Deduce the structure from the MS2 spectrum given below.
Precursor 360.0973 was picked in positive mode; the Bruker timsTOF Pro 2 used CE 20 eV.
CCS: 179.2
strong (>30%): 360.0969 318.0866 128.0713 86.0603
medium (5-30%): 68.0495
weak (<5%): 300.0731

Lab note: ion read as [M+H]+, so M = 360.0973 - 1.0073 = 359.0900 Da.
10 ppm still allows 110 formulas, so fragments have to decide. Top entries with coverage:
C12H17N5O6S +0.2 ppm, 100%
C10H11F2N9O4 -0.5 ppm, 100%
C13H23Cl2NO6 -0.6 ppm, 100%
C15H13F4N3O3 +2.0 ppm, 100%
Fragment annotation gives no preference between C15H13F4N3O3 and C12H17N5O6S; C15H13F4N3O3 is the formula (+2.0 ppm, RDBE 9).
Sub-formulas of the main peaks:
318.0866 C13H12F4N3O2+, loss of ketene (C2H2O)
128.0713 C6H10NO2+, loss of C9H4F4N2O
86.0603 C4H8NO+, loss of C11H6F4N2O2
68.0495 C4H6N+, loss of C11H8F4N2O3
Substructure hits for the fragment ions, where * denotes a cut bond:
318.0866 *N1CC(O)CC1c1nc(-c2cc(F)ccc2C(F)(F)F)no1
128.0713 *C1CC(O)CN1C(C)=O
86.0603 *C1CC(O)CN1*
What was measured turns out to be C(C)(=O)N1CC(O)CC1c1nc(-c2cc(F)ccc2C(F)(F)F)no1, i.e. C15H13F4N3O3.
